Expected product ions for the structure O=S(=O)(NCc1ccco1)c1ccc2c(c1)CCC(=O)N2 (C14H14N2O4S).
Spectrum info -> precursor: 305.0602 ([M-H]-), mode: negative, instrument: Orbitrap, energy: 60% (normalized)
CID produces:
++ (5-30%): 63.9619 [O2S-] 67.0183 [C4H3O-] 144.0448 [C9H6NO-] 145.0525 [C9H7NO-] 160.0634 161.0474. +++ (30-100%): 64.9697 [HO2S-] 146.0604 [C9H8NO-].
